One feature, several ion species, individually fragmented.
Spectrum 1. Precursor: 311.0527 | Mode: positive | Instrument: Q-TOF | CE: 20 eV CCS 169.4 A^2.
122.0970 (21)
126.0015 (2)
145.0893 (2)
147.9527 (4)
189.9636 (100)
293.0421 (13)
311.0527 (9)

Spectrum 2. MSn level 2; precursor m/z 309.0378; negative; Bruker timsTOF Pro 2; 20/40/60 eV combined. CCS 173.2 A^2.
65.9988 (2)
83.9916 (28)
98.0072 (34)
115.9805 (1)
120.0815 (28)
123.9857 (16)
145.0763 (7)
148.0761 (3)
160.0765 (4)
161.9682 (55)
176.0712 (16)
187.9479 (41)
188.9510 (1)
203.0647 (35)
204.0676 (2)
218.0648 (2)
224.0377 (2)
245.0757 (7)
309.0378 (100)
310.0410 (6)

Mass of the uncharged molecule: 310.0454 from 311.0527 as [M+H]+; 310.0451 from 309.0378 as [M-H]-.
formula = C13H14N2O3S2
fragments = from the [M+H]+ precursor, 293.0421 C13H13N2O2S2+; 189.9636 C5H4NO3S2+; 147.9527 C3H2NO2S2+; 122.0970 C8H12N+
smiles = N(C(=O)CS(=O)(=O)c1nccs1)c1cc(C)cc(C)c1
